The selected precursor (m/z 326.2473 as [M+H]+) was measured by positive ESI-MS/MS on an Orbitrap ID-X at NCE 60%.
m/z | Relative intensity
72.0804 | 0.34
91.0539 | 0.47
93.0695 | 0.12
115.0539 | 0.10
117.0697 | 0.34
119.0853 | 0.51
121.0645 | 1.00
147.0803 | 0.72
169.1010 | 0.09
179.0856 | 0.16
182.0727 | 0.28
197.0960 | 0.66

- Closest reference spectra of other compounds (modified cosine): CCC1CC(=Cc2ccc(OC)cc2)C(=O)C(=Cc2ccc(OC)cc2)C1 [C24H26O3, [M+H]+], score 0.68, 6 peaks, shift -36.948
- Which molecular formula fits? C22H31NO
- Note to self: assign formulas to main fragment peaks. 197.0960 C14H13O+; 147.0803 C10H11O+; 121.0645 C8H9O+
- Informative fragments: 91.0539 = benzyl/tropylium
- Which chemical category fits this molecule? Benzene and substituted derivatives / Diphenylmethanes
- Resolved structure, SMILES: Cc1ccc(O)c(C(CCN(C(C)C)C(C)C)c2ccccc2)c1
- Identity: tolterodine
